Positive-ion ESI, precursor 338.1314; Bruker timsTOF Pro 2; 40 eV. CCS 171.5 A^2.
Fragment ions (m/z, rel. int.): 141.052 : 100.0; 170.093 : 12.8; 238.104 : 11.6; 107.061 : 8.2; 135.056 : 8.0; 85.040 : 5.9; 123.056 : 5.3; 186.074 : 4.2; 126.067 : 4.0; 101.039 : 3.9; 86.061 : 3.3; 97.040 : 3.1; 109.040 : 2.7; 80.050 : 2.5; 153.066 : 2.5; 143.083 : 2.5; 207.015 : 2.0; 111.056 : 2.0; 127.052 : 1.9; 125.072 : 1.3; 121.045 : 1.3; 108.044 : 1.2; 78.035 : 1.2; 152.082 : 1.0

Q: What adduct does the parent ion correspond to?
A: [M+H]+
Q: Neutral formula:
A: C16H17F2N3O3
Q: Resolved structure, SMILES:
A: Cc1cc(F)c(CC(=O)NC2COCC2Oc2cn[nH]c2)cc1F
